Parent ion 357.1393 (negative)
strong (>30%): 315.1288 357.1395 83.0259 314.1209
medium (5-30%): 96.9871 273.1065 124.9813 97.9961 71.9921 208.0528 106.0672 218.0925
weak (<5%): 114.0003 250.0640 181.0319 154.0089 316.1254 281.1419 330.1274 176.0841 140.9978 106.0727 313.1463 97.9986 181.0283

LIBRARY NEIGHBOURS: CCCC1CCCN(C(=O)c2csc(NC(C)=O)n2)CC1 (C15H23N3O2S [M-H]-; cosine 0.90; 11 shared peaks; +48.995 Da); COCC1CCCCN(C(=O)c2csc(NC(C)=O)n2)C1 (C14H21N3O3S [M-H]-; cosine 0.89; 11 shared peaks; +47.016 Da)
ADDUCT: [M-H]-
NEUTRAL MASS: 358.1463
FORMULA: C18H22N4O2S
RDBE: 10
SMILES: CC(=O)Nc1nc(C(=O)N2CCC(N(C)c3ccccc3)CC2)cs1
INSTRUMENT: Bruker timsTOF Pro 2
COLLISION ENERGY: 40 eV
CCS: 196.9
